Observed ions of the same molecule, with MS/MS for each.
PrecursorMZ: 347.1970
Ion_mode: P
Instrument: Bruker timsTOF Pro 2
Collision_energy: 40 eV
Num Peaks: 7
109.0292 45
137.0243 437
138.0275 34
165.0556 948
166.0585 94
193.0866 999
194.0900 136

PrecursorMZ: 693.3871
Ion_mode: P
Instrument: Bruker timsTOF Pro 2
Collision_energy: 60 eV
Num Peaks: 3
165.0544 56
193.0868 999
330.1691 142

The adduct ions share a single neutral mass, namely 346.1897 from 347.1970 as [M+H]+, 346.1899 from 693.3871 as [2M+H]+.
Q: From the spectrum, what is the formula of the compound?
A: C19H26N2O4
Q: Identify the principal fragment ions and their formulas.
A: from the [2M+H]+ precursor, 330.1691 C19H24NO4+, 193.0868 C11H13O3+, 165.0544 C9H9O3+
Q: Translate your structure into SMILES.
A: CCOc1ccc(C(=O)NC2C3CCC(C3)C2C(N)=O)cc1OCC
